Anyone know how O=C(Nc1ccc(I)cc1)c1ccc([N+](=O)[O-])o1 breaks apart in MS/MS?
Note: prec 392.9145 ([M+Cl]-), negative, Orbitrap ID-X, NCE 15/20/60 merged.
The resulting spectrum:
[356.9360,100] | [45.9930,25] "NO2-" | [65.0028,22] "C4HO-" | [112.0035,20] "C4H2NO3-" | [126.9046,4] "I-"
